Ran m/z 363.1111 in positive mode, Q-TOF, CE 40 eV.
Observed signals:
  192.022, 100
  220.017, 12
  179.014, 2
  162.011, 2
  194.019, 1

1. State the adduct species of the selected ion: [M+H]+
2. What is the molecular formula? C18H19ClN2O4
3. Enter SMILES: c1ccnc2c(OCC(=O)NC3CCC(C(=O)O)CC3)ccc(Cl)c12
